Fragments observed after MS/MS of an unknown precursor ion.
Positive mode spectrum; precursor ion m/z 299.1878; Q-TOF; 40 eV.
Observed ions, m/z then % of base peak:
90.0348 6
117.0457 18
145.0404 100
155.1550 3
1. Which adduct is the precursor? [M+H]+
2. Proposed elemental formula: C17H22N4O
3. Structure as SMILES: C1CCCC1N1CCN(C(=O)c2cccc3cn[nH]c23)CC1
4. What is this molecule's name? 7-(4-cyclopentylpiperazine-1-carbonyl)-1H-indazole
